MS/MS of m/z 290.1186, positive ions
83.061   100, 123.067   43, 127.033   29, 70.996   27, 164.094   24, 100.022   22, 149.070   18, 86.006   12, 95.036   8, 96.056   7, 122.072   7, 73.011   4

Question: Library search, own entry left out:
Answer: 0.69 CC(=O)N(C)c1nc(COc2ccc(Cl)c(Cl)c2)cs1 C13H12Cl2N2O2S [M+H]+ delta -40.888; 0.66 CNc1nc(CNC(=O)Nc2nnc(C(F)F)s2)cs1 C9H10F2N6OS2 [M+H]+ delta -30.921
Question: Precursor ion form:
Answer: [M+H]+
Question: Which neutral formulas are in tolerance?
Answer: C12H15N7S (+1.2 ppm), C11H17ClFN5O (+2.6 ppm), C13H17F2NO4 (-4.3 ppm), C10H18F3NO5 (-8.2 ppm); 31 CHNOPSFCl formulas within 10 ppm
Question: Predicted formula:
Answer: C12H15N7S
Question: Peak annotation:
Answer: 164.094 C7H10N5+; 149.070 C6H7N5+; 127.033 C5H7N2S+; 100.022 C4H6NS+; 86.006 C3H4NS+
Question: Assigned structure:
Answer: CCc1cc(NCc2csc(NC)n2)n2ncnc2n1
Question: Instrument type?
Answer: Bruker timsTOF Pro 2
Question: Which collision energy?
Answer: 60 eV
Question: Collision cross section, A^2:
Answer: 169.1
